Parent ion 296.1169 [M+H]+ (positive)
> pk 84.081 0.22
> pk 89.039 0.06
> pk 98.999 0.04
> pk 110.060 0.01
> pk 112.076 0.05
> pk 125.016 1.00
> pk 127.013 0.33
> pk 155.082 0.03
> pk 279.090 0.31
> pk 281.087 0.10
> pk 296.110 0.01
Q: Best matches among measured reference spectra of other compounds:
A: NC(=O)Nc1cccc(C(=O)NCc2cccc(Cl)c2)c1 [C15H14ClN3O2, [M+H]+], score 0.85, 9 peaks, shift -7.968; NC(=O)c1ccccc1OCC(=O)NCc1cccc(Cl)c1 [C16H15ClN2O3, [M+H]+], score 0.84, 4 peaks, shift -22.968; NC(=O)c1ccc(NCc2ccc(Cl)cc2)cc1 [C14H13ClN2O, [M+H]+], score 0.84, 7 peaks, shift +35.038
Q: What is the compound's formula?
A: C14H18ClN3O2
Q: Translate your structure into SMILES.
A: NC(=O)N1CCCC(C(=O)NCc2ccccc2Cl)C1
Q: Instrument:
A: Bruker timsTOF Pro 2
Q: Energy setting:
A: stepped 20/40/60 eV
Q: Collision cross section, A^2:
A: 165.6
